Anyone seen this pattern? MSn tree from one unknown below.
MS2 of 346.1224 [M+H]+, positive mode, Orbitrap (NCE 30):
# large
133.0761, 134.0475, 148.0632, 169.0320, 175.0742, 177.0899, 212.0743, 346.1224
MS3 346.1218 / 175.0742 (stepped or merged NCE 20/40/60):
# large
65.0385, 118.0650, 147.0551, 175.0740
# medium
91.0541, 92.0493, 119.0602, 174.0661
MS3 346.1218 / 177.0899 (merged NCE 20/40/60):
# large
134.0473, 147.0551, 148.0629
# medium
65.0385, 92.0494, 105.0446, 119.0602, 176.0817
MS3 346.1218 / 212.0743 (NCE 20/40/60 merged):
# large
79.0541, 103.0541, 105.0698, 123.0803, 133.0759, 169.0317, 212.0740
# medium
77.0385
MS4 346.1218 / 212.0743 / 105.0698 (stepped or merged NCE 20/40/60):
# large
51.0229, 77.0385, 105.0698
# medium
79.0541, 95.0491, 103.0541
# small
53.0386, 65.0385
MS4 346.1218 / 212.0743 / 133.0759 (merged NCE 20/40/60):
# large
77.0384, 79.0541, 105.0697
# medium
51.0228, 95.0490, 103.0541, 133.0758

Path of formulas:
C17H20N3O3S+, minus C8H11O2S gives C9H9N3O+
C17H20N3O3S+, minus C7H6N2O gives C10H14NO2S+, minus C2H5NO2S gives C8H9+
- Composition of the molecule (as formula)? C17H19N3O3S
- 2D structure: Cc1ccc(S(=O)(=O)NCCn2cc(-c3ccco3)cn2)cc1C
